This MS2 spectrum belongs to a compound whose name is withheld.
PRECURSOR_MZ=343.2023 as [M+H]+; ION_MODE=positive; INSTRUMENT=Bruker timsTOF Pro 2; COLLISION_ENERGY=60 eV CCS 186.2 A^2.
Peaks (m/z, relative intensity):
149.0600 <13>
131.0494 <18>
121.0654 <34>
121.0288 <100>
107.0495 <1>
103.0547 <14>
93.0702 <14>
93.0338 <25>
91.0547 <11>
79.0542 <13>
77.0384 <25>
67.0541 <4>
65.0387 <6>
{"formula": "C20H26N2O3", "smiles": "CCOc1ccccc1C(=O)NCC(=O)N1CC2(CCC2)C1C1CC1"}
